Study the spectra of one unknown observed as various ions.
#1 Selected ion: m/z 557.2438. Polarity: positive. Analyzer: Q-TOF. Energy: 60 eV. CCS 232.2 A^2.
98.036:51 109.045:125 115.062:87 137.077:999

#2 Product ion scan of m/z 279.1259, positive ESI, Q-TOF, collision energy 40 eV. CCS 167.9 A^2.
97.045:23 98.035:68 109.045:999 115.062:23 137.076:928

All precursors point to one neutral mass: 278.1183 from 557.2438 as [2M+H]+; 278.1186 from 279.1259 as [M+H]+.
1. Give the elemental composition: C13H15FN4O2
2. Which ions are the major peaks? from the [2M+H]+ precursor, 137.077 C9H10F+, 115.062 C3H7N4O+, 109.045 C7H6F+
3. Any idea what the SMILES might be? CC(C)(C(=O)NCc1n[nH]c(=O)[nH]1)c1ccc(F)cc1
4. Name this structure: 2-(4-fluorophenyl)-2-methyl-N-[(5-oxo-4,5-dihydro-1H-1,2,4-triazol-3-yl)methyl]propanamide
